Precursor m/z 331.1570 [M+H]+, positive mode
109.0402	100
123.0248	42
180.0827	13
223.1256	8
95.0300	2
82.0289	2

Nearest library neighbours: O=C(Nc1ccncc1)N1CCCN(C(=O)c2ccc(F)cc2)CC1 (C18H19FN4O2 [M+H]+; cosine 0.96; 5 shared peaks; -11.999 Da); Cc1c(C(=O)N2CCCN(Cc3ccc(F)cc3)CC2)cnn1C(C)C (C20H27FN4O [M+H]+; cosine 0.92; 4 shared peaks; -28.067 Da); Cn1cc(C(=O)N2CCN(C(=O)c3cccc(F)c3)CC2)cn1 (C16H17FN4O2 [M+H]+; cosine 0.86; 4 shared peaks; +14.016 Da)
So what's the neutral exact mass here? 330.1492
Formula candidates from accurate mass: C9H21ClF2N8O (+0.7 ppm), C17H19FN4O2 (+1.6 ppm), C13H24F2O7 (+2.2 ppm), C14H23ClF4N2 (+3.4 ppm), C14H29ClFO3P (-9.0 ppm); 50 CHNOPSFCl formulas within 10 ppm
What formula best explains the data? C17H19FN4O2
Determine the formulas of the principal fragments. 223.1256 C12H16FN2O+; 180.0827 C10H11FNO+; 123.0248 C7H4FO+; 109.0402 C5H5N2O+
Which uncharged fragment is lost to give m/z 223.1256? C5H4N2O
Functional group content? amide, benzene ring, pyrazole, aryl fluoride
Molecular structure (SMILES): c1(C)[nH]ncc1C(=O)N1CCCN(C(=O)c2ccc(F)cc2)CC1
MS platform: Bruker timsTOF Pro 2
CE: 40 eV
CCS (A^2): 172.9
